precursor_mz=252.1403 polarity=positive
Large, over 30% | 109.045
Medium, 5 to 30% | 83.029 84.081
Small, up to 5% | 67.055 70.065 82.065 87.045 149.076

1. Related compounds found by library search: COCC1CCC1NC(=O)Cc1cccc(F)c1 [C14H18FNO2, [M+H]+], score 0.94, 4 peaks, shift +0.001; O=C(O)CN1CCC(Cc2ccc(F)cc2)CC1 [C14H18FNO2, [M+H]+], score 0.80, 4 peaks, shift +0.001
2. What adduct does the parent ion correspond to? [M+H]+
3. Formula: C14H18FNO2
4. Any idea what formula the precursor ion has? C14H19FNO2+
5. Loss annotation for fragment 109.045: C7H13NO2
6. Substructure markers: 109.045 = fluorobenzyl
7. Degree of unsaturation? 6
8. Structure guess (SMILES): O=C(O)CCCN(Cc1cccc(F)c1)C1CC1
9. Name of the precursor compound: 4-{cyclopropyl[(3-fluorophenyl)methyl]amino}butanoic acid
10. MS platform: Bruker timsTOF Pro 2
11. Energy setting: 40 eV
12. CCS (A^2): 152.5
